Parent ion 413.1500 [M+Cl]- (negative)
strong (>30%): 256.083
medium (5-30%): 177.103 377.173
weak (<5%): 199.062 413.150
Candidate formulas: C20H22N6O2 (+0.5 ppm), C18H31ClO6 (-0.8 ppm), C17H26ClF3N4 (+2.1 ppm), C11H28ClFN6O5 (+3.2 ppm); 40 CHNOPSFCl formulas within 5 ppm. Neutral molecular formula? C20H22N6O2. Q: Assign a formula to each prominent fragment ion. 377.173 C20H21N6O2-, 256.083 C12H10N5O2-, 177.103 C10H13N2O-. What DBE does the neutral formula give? 13. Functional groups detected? amide; urea; benzene ring; pyridine; imidazole. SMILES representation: Cc1cccc(C)c1NC(=O)CNC(=O)NCc1ccnc(-n2ccnc2)c1. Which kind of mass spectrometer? Orbitrap ID-X. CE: 20% (normalized).
